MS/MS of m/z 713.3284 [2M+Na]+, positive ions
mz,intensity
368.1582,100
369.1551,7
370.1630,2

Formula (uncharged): C18H23N3O4
Fragmentation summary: 368.1582 C18H23N3NaO4+
Which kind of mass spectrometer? Bruker timsTOF Pro 2
CE: 40 eV
Collision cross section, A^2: 262.6
